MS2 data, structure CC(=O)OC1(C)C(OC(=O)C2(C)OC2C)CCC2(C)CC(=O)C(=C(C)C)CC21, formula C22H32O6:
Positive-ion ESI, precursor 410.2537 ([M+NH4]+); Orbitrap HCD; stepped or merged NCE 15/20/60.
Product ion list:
67.054 14
93.070 6
95.085 88
105.070 5
119.085 7
123.080 42
133.101 6
147.081 5
161.096 5
189.164 6
217.159 100
333.206 80
